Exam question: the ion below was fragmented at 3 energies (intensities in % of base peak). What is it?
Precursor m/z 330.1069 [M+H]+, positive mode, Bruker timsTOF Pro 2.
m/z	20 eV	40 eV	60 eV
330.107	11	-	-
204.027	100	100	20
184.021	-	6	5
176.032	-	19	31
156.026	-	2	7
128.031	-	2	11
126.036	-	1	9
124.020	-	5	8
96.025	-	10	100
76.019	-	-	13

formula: C14H14F3N3O3
smiles: Cc1cc(CN(C)C(=O)c2cccnc2OCC(F)(F)F)no1
